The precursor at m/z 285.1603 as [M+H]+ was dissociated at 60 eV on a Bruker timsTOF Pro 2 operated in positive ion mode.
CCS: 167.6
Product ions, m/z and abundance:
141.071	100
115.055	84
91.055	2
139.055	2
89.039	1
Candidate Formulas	C10H20N8S (-0.5 ppm), C8H22FN6O2P (+1.5 ppm), C17H20N2O2 (+1.9 ppm), C13H26ClFO3 (-8.5 ppm); 23 CHNOPSFCl formulas within 10 ppm
Formula	C17H20N2O2
Name	(2S,4S)-4-methoxy-1-[(naphthalen-2-yl)methyl]pyrrolidine-2-carboxamide
Smiles	COC1CC(C(N)=O)N(Cc2ccc3ccccc3c2)C1
